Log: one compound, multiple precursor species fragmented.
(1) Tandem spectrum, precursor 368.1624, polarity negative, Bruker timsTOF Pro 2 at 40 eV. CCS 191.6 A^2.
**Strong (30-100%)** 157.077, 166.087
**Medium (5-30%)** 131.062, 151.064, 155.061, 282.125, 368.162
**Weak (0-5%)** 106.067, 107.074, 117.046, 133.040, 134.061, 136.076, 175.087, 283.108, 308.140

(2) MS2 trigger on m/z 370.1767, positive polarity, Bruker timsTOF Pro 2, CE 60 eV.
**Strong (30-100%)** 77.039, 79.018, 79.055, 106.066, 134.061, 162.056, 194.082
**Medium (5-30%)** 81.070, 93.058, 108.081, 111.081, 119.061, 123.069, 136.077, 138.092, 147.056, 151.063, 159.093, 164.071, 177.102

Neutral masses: 369.1697 from 368.1624 as [M-H]-; 369.1694 from 370.1767 as [M+H]+.
1. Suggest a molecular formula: C20H23N3O4
2. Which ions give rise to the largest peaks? from the [M-H]- precursor, 166.087 C9H12NO2-; 157.077 C10H9N2-; 155.061 C10H7N2-; 151.064 C8H9NO2-; 131.062 C8H7N2-
3. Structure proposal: CCc1[nH]c(C(=O)Nc2ccccc2N2CCCC2=O)c(C)c1C(=O)OC
